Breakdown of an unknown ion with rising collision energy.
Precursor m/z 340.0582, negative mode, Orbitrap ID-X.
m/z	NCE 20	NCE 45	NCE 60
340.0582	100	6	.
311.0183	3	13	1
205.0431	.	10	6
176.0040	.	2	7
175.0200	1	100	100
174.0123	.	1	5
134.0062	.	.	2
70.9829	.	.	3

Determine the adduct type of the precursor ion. [M-H]-
Assign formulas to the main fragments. 311.0183 C15H9N3OS2-
Identify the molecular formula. C17H15N3OS2
Assigned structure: CCSc1ccc(C(=O)Nc2nc(-c3cccnc3)cs2)cc1
